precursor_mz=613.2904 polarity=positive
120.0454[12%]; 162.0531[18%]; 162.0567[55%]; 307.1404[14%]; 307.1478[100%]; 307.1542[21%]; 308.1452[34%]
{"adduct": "[2M+H]+", "formula": "C16H22N2O2S", "groups": "amide, thioether, benzene ring", "smiles": "C(C)(=O)Nc1ccc(C(=O)NC2CCCCC2SC)cc1", "instrument": "Bruker timsTOF Pro 2", "collision_energy": "20/40/60 eV combined"}
